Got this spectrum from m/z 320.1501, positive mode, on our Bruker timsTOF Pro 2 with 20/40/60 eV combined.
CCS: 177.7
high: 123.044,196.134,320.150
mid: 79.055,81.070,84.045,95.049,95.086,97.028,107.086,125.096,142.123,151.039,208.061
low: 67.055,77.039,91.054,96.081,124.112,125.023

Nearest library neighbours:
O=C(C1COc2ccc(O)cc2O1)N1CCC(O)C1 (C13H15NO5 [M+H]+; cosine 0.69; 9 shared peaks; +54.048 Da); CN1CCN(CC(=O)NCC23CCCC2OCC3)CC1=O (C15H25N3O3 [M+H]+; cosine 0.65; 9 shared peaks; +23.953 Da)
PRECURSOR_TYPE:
[M+H]+
So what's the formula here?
C17H21NO5
Exercise: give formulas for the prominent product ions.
196.134 C11H18NO2+, 151.039 C8H7O3+, 142.123 C8H16NO+, 123.044 C7H7O2+, 107.086 C8H11+
What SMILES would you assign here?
O=C(C1COc2ccc(O)cc2O1)N1CC(C2CCOCC2)C1
